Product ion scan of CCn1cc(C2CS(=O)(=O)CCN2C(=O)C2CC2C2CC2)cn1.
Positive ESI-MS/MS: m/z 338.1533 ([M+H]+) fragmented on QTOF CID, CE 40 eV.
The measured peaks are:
strong (>30%): 338.154 123.093 81.071 79.055
medium (5-30%): 230.096 177.140 135.092 122.085 121.077 109.077 109.066 95.061
